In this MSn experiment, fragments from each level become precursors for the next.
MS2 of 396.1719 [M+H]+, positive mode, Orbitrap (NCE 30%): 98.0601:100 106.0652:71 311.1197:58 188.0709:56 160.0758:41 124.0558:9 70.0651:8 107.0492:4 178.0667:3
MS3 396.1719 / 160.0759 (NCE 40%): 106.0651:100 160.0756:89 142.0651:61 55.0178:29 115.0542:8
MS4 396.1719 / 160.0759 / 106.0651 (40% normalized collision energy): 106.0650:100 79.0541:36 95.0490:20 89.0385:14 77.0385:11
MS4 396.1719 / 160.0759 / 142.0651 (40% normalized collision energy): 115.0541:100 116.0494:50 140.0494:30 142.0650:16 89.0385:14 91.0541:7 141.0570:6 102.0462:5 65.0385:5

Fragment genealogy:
C22H23FN3O3+, minus C12H13FN2O2 gives C10H10NO+, minus C3H2O gives C7H8N+
C22H23FN3O3+, minus C12H13FN2O2 gives C10H10NO+, minus H2O gives C10H8N+
What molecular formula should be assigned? C22H22FN3O3
Tentative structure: O=C(Nc1ccc(CN2CCCC2=O)cc1)C1CC(=O)N(c2ccccc2F)C1
